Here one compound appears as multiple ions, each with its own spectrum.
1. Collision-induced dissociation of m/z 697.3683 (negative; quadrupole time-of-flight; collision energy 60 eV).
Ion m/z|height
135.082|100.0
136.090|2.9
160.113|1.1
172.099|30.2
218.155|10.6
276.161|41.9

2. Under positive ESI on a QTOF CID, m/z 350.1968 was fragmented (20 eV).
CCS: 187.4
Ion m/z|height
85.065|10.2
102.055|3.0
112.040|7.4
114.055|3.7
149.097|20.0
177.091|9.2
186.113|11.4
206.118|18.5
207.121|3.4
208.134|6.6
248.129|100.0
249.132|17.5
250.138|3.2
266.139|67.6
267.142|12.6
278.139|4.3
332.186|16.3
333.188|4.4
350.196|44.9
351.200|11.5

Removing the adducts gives 349.1878 from 697.3683 as [2M-H]-; 349.1895 from 350.1968 as [M+H]+.
formula	C19H27NO5
fragments	from the [2M-H]- precursor, 276.161 C16H22NO3-, 218.155 C14H20NO-, 172.099 C8H14NO3-, 135.082 C9H11O-
name	3-[N-(oxan-4-yl)-2-(2,4,6-trimethylphenoxy)acetamido]propanoic acid
smiles	Cc1cc(C)c(OCC(=O)N(CCC(=O)O)C2CCOCC2)c(C)c1
